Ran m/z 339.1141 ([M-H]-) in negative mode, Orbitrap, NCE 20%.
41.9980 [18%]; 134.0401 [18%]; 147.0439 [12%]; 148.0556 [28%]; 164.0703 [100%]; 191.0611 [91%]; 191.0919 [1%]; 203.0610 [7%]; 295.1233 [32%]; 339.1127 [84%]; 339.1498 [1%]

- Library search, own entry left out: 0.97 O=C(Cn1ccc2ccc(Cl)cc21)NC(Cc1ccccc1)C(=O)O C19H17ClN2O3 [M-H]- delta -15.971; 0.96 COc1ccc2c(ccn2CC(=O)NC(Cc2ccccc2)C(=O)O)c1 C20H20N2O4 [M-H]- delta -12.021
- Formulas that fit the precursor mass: C13H18FN6O2P (+0.3 ppm), C19H20ClF3 (+2.4 ppm), C19H17FN2O3 (-2.8 ppm), C20H21O3P (-4.3 ppm), C10H20N4O9 (-4.9 ppm); 37 CHNOPSFCl formulas within 5 ppm
- Elemental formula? C19H17FN2O3
- Which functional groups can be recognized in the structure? carboxylic acid, amide, benzene ring, indole, aryl fluoride
- Assigned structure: O=C(Cn1ccc2ccc(F)cc21)NC(Cc1ccccc1)C(=O)O
